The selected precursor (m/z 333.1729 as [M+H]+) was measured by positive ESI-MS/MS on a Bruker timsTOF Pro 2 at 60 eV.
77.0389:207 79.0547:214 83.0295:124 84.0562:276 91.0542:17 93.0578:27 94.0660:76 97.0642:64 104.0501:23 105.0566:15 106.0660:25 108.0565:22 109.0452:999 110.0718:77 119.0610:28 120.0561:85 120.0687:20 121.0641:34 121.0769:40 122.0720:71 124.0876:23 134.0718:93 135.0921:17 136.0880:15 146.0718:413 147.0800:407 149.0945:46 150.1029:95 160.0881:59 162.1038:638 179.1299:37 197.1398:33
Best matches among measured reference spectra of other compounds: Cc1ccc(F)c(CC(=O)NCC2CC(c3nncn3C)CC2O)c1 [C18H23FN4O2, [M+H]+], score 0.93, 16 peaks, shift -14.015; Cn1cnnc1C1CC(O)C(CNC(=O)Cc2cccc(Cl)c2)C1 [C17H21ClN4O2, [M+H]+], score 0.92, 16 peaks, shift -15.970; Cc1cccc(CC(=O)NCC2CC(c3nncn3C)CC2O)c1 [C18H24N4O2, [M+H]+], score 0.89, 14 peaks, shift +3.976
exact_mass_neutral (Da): 332.1649
Give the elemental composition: C17H21FN4O2
Note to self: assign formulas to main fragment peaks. 146.0718 C8H8N3+, 109.0452 C7H6F+, 84.0562 C3H6N3+, 79.0547 C6H7+, 77.0389 C6H5+
Which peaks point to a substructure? 109.0452 = fluorobenzyl, 77.0389 = phenyl
Inferred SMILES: Cn1cnnc1C1CC(O)C(CNC(=O)Cc2ccc(F)cc2)C1
